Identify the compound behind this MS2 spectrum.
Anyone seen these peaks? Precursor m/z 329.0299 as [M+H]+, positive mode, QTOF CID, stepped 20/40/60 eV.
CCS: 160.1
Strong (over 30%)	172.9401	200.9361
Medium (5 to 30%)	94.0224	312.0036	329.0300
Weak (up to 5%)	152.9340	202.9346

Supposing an [M+H]+ ion, M works out to 329.0299 - 1.0073 = 328.0226 Da.
The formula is C13H14BrFN2O2 (+1.1 ppm, RDBE 7).
Observed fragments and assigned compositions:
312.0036 C13H12BrFNO2+, loss of ammonia (H3N)
200.9361 C7H3BrFO+, loss of C6H12N2O
172.9401 C6H3BrF+, loss of C7H12N2O2
94.0224 C6H3F+, loss of C7H12BrN2O2
Everything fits CC1CN(C(=O)c2ccc(F)cc2Br)CC1C(N)=O, a C13H14BrFN2O2 molecule.
